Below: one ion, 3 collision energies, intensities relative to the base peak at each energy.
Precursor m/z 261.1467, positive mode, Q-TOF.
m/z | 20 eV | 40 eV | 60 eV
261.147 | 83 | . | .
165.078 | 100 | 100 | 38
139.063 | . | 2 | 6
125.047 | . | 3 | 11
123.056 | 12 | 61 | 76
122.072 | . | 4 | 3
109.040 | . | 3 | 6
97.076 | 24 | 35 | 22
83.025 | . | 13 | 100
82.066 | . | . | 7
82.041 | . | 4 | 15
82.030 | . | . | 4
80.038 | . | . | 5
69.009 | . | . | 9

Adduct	[M+H]+
Fragments	165.078 C7H9N4O+; 125.047 C4H5N4O+; 123.056 C6H7N2O+; 97.076 C5H9N2+; 82.041 C3H4N3+
Formula	C12H16N6O
Smiles	Cc1cc(C(=O)Nc2nnc(C3CC3)n2C)n(C)n1
